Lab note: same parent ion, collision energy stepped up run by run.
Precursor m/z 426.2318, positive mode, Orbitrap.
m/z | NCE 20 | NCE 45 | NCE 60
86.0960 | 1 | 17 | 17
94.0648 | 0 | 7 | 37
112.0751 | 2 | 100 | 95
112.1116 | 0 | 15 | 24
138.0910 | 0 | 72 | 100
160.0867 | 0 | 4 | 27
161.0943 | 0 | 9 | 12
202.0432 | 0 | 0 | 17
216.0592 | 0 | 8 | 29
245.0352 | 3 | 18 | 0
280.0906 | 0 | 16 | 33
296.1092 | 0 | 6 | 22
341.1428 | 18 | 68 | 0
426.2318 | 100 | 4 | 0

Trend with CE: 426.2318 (C23H32N5OS+) dominant early, 138.0910 (C8H12NO+) dominant late.
adduct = [M+H]+
fragments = 341.1428 C18H21N4OS+; 280.0906 C16H14N3S+; 216.0592 C11H10N3S+; 202.0432 C10H8N3S+; 161.0943 C9H11N3+; 160.0867 C9H10N3+; 138.0910 C8H12NO+; 112.1116 C7H14N+
formula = C23H31N5OS
name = 1-[3-(PHENYLSULFANYL)PYRAZIN-2-YL]-N-[2-(PIPERIDIN-1-YL)ETHYL]PIPERIDINE-4-CARBOXAMIDE
smiles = O=C(NCCN1CCCCC1)C1CCN(c2nccnc2Sc2ccccc2)CC1
